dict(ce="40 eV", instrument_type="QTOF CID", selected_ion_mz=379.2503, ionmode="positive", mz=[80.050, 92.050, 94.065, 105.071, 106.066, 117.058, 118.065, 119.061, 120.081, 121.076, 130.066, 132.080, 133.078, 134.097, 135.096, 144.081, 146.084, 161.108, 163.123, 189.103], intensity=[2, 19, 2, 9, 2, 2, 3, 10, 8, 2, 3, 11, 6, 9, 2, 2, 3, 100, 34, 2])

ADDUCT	[M+H]+
NEUTRAL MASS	378.2420
PRECURSOR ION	C23H31N4O+
FRAGMENTS	163.123 C10H15N2+; 161.108 C10H13N2+; 92.050 C6H6N+
FORMULA	C23H30N4O
RDBE	11
GROUPS	amide, tertiary amine, benzene ring, pyridine, piperazine
SMILES	c1ccc(CN(CC(=O)N2CCN(Cc3ccccc3C)CC2)C2CC2)nc1
